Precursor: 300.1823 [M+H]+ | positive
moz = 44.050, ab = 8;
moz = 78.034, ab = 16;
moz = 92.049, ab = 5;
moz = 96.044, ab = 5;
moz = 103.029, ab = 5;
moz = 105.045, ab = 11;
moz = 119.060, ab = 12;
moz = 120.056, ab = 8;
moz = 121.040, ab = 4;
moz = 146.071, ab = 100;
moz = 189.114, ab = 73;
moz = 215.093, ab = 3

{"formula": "C16H21N5O", "groups": "nitrile; urea; pyridine; piperazine", "smiles": "N#Cc1cccnc1N1CCN(C(=O)NCC2CCC2)CC1", "instrument": "Orbitrap ID-X, MSn scans merged into one pseudo-MS2", "collision_energy": "stepped or merged NCE 15/20/40/60"}
